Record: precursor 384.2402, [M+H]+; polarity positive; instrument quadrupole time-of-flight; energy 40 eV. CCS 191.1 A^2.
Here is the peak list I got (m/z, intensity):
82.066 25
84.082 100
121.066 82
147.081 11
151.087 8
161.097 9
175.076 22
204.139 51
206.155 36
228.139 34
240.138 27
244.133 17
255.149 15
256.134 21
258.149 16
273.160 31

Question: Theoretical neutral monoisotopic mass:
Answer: 383.2321
Question: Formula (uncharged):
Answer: C21H29N5O2
Question: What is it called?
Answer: 2-[(4-methoxyphenyl)methyl]-1-[1-(piperidin-4-yl)-1H-1,2,3-triazole-4-carbonyl]piperidine
Question: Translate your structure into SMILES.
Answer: COc1ccc(CC2CCCCN2C(=O)c2cn(C3CCNCC3)nn2)cc1
